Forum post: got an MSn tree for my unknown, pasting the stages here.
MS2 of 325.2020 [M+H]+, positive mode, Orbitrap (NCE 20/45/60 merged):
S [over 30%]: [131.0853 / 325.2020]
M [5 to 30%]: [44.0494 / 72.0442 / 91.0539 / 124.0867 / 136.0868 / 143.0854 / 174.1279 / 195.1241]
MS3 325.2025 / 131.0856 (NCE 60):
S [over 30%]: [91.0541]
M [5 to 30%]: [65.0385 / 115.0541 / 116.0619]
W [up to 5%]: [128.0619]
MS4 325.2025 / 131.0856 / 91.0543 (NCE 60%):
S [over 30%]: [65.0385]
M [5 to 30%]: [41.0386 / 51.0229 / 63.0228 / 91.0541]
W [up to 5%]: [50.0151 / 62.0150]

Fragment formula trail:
C19H25N4O+, minus C9H14N4O gives C10H11+, minus C3H4 gives C7H7+
Which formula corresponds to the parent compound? C19H24N4O. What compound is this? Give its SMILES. CN(C(=O)Cn1nnc2c1CCCC2)C1CCCc2ccccc21.
